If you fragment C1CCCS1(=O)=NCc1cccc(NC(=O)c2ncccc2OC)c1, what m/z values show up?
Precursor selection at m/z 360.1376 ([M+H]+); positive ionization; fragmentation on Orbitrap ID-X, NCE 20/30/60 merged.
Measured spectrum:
M/Z	I(rel)	annotation
78.0335	7	C5H4N+
96.0441	3	C5H6NO+
108.0440	7	C6H6NO+
132.0441	2	C8H6NO+
154.0495	3
181.0758	3	C12H9N2+
183.0678	4
184.0755	58
198.0785	7	C12H10N2O+
209.0709	4	C13H9N2O+
211.0502	4	C12H7N2O2+
225.0659	11	C13H9N2O2+
226.0736	7	C13H10N2O2+
241.0970	100	C14H13N2O2+
360.1372	10	C18H22N3O3S+
